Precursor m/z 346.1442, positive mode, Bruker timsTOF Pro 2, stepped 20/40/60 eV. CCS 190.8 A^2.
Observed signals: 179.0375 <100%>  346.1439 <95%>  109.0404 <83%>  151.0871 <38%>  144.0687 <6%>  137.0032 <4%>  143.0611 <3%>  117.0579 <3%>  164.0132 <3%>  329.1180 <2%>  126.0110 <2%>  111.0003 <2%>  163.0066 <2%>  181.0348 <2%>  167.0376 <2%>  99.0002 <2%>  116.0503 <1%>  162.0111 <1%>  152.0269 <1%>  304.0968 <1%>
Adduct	[M+H]+
Precursor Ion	C17H21ClN5O+
Formula	C17H20ClN5O
Smiles	Cc1cc(C(=O)NCc2nc3cc(Cl)ccc3n2C)nn1C(C)C
